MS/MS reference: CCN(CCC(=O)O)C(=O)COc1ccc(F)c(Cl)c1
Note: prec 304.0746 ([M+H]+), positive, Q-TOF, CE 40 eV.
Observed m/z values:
strong (>30%): 159.0019 [C7H5ClFO+]
medium (5-30%): 138.9954 131.0073 [C6H5ClF+] 128.9909 [C6H3ClF+] 116.0714 [C5H10NO2+] 95.0297 [C6H4F+]
weak (<5%): 217.0645 216.0563 112.0404 98.0604 [C5H8NO+] 88.0751 [C4H10NO+]
Ion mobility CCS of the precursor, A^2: 168.4
